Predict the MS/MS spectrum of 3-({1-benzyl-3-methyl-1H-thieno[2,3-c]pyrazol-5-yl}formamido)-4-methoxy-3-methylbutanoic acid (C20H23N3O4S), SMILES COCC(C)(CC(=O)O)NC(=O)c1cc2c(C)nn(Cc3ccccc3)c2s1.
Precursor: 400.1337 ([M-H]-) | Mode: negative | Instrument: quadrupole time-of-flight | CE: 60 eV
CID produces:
strong (>30%): 136.010 [C6H4N2S-]
medium (5-30%): 94.983 227.065 [C13H11N2S-]
weak (<5%): 135.002 [C6H3N2S-]
Ion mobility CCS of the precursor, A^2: 209.0
